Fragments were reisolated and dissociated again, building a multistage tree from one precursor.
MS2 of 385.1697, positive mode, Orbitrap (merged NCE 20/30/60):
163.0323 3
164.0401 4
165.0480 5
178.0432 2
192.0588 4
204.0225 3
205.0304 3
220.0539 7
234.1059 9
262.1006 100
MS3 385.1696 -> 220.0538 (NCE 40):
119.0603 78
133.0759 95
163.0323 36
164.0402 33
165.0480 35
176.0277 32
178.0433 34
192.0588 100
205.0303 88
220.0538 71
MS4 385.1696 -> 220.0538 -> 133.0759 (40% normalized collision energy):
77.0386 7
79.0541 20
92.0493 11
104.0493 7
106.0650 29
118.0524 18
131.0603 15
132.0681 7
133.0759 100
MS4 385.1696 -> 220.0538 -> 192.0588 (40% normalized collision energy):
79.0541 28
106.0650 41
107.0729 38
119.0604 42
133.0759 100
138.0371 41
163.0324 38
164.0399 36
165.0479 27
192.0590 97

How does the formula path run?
C20H25N4O2S+ -(C10H15NO)-> C10H10N3OS+ -(CO)-> C9H10N3S+
1. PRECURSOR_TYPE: [M+H]+
2. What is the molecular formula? C20H24N4O2S
3. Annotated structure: COc1ccccc1NC(=O)CSc1nnc2c(n1)C1(C)CCC2C1(C)C
